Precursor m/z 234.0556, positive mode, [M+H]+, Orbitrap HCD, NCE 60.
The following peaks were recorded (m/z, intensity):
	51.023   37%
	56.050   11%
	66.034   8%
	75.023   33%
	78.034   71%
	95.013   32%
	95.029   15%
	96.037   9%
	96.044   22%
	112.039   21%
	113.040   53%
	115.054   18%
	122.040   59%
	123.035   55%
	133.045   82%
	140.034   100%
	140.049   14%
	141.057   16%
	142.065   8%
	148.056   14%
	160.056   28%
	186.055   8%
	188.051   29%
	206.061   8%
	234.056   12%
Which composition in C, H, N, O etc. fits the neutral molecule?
C12H8FNO3
Translate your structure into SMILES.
c1cc(F)ccc1-n1cc(C(=O)O)ccc1=O
